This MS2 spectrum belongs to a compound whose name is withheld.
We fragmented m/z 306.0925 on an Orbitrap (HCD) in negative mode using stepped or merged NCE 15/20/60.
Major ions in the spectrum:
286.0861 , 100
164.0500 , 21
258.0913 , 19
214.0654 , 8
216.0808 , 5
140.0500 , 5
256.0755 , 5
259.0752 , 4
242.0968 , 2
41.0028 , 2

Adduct [M-H]- -> M = 306.0925 + 1.0073 = 307.0998 Da
Of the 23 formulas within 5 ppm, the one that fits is C19H14FNO2 (-3.5 ppm, RDBE 13).
Proposed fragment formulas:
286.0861 C19H12NO2-, loss of hydrogen fluoride (FH)
258.0913 C18H12NO-, loss of CHFO
216.0808 C16H10N-, loss of C3H3FO2
214.0654 C16H8N-, loss of C3H5FO2
140.0500 C10H6N-, loss of C9H7FO2
These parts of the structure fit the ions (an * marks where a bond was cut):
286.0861 *c1cc(C#Cc2ccccc2CC#N)ccc1CCC(=O)O
216.0808 *c1ccc(C#Cc2ccccc2CC#N)cc1*
214.0654 *c1ccc(C#Cc2ccccc2CC#N)cc1*
140.0500 *C#Cc1ccccc1CC#N
Identified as C(C#N)c1ccccc1C#Cc1ccc(CCC(=O)O)c(F)c1 (molecular formula C19H14FNO2).
